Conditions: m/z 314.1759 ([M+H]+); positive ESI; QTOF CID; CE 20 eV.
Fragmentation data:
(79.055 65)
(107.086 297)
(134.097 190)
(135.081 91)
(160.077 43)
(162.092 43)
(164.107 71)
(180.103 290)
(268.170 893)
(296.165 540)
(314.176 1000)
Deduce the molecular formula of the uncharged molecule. C19H23NO3. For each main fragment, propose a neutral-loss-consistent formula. 296.165 C19H22NO2+, 268.170 C18H22NO+, 180.103 C10H14NO2+, 164.107 C10H14NO+, 135.081 C9H11O+, 134.097 C9H12N+, 107.086 C8H11+, 79.055 C6H7+. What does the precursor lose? H2O (water) to 296.165, CH2O2 (formic acid (or H2O + CO)) to 268.170. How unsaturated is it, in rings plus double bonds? 9. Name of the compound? rac-3-{[(1R,2R,4R)-bicyclo[2.2.2]oct-5-en-2-yl]formamido}-2-methyl-2-phenylpropanoic acid. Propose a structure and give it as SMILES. CC(CNC(=O)C1CC2C=CC1CC2)(C(=O)O)c1ccccc1.
